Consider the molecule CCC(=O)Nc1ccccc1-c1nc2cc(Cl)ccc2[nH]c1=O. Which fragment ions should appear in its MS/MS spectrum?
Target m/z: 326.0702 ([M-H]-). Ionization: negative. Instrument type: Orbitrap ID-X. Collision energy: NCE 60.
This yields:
| m/z | rel. int. | ion |
|---|---|---|
| 41.998 | 10 | CNO- |
| 72.045 | 16 |  |
| 216.056 | 9 |  |
| 242.048 | 8 | C13H9ClN3- |
| 252.032 | 100 | C14H7ClN3- |
